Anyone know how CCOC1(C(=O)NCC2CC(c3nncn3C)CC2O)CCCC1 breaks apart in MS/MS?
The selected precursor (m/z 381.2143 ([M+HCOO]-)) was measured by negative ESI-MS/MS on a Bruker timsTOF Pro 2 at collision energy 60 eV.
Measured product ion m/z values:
```text
  92.0489, Intensität 41
  110.0615, Intensität 100
  133.0511, Intensität 42
  158.0746, Intensität 63
```
